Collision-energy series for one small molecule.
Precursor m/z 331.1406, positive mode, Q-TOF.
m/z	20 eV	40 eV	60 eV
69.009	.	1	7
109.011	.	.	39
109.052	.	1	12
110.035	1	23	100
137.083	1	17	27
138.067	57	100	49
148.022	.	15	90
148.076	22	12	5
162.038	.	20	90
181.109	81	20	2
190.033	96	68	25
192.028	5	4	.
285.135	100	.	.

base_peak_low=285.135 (C15H17N4O2+); base_peak_high=110.035 (C4H4N3O+)
Q: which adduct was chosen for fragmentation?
[M+H]+
Top-ranked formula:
C16H18N4O4
Annotated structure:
CCn1nc(C)c(C(=O)N2CCOc3ccccc3C2C(=O)O)n1
